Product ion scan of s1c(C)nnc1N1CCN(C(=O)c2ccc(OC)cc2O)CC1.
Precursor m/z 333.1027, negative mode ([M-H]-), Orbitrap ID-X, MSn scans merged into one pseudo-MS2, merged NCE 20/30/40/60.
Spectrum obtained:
[mz 41.014 intens 0.29, mz 57.975 intens 0.09, mz 71.979 intens 0.15, mz 72.986 intens 0.14, mz 108.022 intens 0.11 [C6H4O2-], mz 110.072 intens 1.00, mz 113.005 intens 0.06 [C3H3N3S-], mz 114.013 intens 0.41 [C3H4N3S-], mz 136.016 intens 0.13 [C7H4O3-], mz 142.044 intens 0.14 [C5H8N3S-], mz 149.083 intens 0.05, mz 162.019 intens 0.05 [C8H4NO3-], mz 177.043 intens 0.19, mz 183.071 intens 0.97 [C7H11N4S-], mz 192.066 intens 0.37 [C10H10NO3-], mz 333.102 intens 0.50 [C15H17N4O3S-]]
